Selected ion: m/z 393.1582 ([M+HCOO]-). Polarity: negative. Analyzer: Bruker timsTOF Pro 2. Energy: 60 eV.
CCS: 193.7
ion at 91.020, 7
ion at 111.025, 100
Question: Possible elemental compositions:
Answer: C17H21FN4O3 (+0.7 ppm), C10H21FN10OS (-1.3 ppm), C11H22FN8O2P (+3.6 ppm), C12H21F5N4O2 (+4.4 ppm), C11H26ClFN4O5 (+7.0 ppm); 58 CHNOPSFCl formulas within 10 ppm
Question: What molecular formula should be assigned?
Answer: C17H21FN4O3
Question: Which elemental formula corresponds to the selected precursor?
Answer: C18H22FN4O5-
Question: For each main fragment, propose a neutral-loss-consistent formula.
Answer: 111.025 C6H4FO-
Question: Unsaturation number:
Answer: 9
Question: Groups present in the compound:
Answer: alcohol; benzene ring; morpholine; pyrimidine; aryl fluoride
Question: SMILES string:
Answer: OC(CNc1cc(N2CCOCC2)ncn1)COc1ccc(F)cc1
